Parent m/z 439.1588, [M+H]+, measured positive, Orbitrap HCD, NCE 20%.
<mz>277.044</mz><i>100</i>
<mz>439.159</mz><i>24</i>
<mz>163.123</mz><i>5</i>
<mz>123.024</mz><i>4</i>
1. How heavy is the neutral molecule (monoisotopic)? 438.1526
2. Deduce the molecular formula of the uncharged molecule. C23H23FN4O2S
3. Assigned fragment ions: 277.044 C13H10FN2O2S+; 163.123 C10H15N2+; 123.024 C7H4FO+
4. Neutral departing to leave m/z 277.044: C10H14N2
5. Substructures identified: amide, aniline nitrogen, benzene ring, piperazine, thiazole, aryl fluoride
6. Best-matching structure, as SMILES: O=C(Nc1nc(CCC(=O)N2CCN(c3ccccc3)CC2)cs1)c1ccc(F)cc1
